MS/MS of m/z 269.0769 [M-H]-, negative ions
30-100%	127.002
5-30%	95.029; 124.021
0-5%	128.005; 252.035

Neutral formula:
C12H15FN2O2S
Annotated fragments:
127.002 C6H4FS-; 95.029 C6H4F-
SMILES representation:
N(C(N)=O)C(=O)C(Sc1ccccc1F)C(C)C
So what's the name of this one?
{2-[(2-fluorophenyl)sulfanyl]-3-methylbutanoyl}urea
Instrument:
Bruker timsTOF Pro 2
Collision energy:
40 eV
Collision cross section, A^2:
161.0
